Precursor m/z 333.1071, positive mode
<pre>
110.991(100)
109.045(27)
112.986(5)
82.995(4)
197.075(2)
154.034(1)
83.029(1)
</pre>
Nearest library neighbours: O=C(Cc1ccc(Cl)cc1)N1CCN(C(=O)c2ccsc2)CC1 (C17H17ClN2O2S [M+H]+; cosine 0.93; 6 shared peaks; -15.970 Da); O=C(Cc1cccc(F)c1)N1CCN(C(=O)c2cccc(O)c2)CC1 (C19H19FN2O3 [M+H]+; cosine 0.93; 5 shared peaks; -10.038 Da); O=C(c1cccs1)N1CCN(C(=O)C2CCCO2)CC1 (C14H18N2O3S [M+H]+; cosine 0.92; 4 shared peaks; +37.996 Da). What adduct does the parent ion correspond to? [M+H]+. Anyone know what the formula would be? C17H17FN2O2S. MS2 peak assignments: 109.045 C7H6F+, 82.995 C4H3S+. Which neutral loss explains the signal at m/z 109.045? C10H12N2O2S. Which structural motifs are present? amide, benzene ring, piperazine, thiophene, aryl fluoride. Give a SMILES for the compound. O=C(Cc1ccccc1F)N1CCN(C(=O)c2ccsc2)CC1. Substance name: 2-(2-fluorophenyl)-1-[4-(thiophene-3-carbonyl)piperazin-1-yl]ethan-1-one. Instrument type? Bruker timsTOF Pro 2. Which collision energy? 40 eV. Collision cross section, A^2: 175.9.
